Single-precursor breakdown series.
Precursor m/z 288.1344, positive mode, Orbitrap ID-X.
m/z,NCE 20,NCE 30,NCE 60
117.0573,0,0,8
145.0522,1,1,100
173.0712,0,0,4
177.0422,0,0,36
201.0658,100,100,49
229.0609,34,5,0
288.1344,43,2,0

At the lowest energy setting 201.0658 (C11H9N2O2+) is the base peak; at the highest, 145.0522 (C9H7NO+) is.
ADDUCT	[M+H]+
FRAGMENTS	229.0609 C12H9N2O3+; 201.0658 C11H9N2O2+; 145.0522 C9H7NO+
FORMULA	C15H17N3O3
SMILES	CC(C)NC(=O)CNC(=O)c1ccnc(-c2ccco2)c1
